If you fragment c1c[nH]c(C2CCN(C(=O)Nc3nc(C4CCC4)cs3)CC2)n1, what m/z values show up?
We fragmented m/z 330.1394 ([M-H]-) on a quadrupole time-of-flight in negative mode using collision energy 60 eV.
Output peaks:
93.046 26 C5H5N2-,
106.055 10 C6H6N2-,
148.089 55 C8H10N3-,
150.104 100 C8H12N3-
CCS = 182.9
